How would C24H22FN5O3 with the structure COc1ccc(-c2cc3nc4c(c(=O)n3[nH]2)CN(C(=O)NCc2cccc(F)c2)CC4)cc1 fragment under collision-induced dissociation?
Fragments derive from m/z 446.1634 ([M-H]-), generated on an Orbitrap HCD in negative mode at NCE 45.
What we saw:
- large, over 30%: 295.1193 [C16H15N4O2-]
- medium, 5 to 30%: 266.0926 [C15H12N3O2-]; 280.0959
- small, up to 5%: 251.0694
